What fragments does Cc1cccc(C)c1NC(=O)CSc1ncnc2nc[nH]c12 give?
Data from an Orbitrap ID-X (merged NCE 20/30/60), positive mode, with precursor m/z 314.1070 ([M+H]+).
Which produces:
193.0179:100.0
165.0229:92.3
167.0387:11.1
314.1071:9.6
119.0351:8.7
138.0120:7.4
134.0585:6.4
125.0040:3.2
